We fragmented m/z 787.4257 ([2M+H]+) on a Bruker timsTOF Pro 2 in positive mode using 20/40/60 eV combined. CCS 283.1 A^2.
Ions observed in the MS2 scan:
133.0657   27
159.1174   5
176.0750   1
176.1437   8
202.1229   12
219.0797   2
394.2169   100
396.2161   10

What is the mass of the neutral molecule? 393.2086. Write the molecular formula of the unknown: C20H31N3O3S. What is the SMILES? Cc1ccc(C2CCN(C(=O)NCC3CCN(S(C)(=O)=O)CC3)C2)c(C)c1.
